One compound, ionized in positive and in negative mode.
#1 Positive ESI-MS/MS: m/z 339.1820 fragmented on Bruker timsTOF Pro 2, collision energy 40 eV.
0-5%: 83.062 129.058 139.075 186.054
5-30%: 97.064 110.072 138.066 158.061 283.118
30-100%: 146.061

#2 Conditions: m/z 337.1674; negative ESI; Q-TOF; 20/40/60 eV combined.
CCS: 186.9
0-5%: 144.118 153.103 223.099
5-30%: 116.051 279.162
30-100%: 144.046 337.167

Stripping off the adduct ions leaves 338.1747 from 339.1820 as [M+H]+; 338.1747 from 337.1674 as [M-H]-.
FORMULA	C19H22N4O2
FRAGMENTS	from the [M+H]+ precursor, 283.118 C15H15N4O2+, 158.061 C10H8NO+, 146.061 C9H8NO+, 138.066 C6H8N3O+, 110.072 C5H8N3+
NAME	N-(1-tert-butyl-3-methyl-1H-pyrazol-5-yl)-2-(quinolin-6-yloxy)acetamide
SMILES	Cc1cc(NC(=O)COc2ccc3ncccc3c2)n(C(C)(C)C)n1
